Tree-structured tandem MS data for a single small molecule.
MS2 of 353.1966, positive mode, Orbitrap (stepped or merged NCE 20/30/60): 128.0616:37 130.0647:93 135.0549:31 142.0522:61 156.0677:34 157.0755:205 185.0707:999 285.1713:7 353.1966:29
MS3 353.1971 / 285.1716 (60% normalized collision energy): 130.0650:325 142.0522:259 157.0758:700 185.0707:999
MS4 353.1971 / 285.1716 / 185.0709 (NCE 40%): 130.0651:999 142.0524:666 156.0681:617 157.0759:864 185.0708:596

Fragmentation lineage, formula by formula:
C20H25N4O2+, minus C4H4O gives C16H21N4O+, minus C5H12N2 gives C11H9N2O+
Name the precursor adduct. [M+H]+
From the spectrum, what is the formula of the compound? C20H24N4O2
Putative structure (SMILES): Cc1cnn(-c2ccc(C(=O)N3CCC(NC(=O)C4CC4)CC3)cc2)c1
Compound: N-{1-[4-(4-methyl-1H-pyrazol-1-yl)benzoyl]piperidin-4-yl}cyclopropanecarboxamide
